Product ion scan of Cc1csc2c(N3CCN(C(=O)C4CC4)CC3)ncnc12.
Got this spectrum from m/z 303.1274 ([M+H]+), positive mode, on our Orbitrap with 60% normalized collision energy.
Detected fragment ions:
|m/z (Th)|I|
|:-:|:-:|
|56.0492|0.19|
|67.0539|0.12|
|69.0331|0.39|
|70.0647|0.21|
|71.0600|0.09|
|95.0486|0.09|
|96.0804|0.12|
|138.0910|0.70|
|165.0480|0.43|
|166.0434|0.13|
|192.0589|1.00|
|235.1016|0.28|
